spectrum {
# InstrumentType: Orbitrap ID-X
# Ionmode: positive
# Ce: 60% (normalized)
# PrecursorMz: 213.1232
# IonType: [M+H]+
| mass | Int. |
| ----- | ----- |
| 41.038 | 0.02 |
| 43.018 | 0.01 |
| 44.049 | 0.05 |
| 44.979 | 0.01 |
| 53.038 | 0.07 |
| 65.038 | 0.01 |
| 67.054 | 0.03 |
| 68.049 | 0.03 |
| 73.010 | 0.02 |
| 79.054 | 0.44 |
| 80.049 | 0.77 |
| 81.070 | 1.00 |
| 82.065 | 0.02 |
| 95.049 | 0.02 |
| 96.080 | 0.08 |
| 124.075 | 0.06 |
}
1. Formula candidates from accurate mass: C8H18F2N2S (+0.2 ppm), C10H16N2O3 (-0.8 ppm), C5H17ClN6O (+3.2 ppm)
2. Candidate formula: C10H16N2O3
3. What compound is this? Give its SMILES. CC(NC(=O)N1CC2CCC1C2)C(=O)O
